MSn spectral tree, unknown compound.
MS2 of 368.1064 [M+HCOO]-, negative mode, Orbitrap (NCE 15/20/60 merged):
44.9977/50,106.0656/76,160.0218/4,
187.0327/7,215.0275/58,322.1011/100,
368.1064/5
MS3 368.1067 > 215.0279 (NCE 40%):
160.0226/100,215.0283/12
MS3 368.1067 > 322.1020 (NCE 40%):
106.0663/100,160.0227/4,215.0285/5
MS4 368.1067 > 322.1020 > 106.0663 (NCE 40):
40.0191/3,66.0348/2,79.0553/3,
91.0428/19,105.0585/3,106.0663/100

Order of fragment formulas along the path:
C19H18N3O3S- -(C8H11NO2)-> C11H7N2OS-
C19H18N3O3S- -(CH2O2)-> C18H16N3OS- -(C11H8N2OS)-> C7H8N-
1. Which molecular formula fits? C18H17N3OS
2. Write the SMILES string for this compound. c1c(CNC(=O)Nc2cccc(C)c2)cncc1-c1ccsc1
